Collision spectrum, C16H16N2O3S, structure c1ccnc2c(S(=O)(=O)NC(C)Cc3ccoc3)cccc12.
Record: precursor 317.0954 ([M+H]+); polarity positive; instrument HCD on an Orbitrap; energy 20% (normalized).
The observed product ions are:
**+++ above 30% of base peak** 109.065,209.038,235.054,317.096
**++ 5-30%** 81.033,81.070,192.012
**+ below 5%** 210.022,194.027
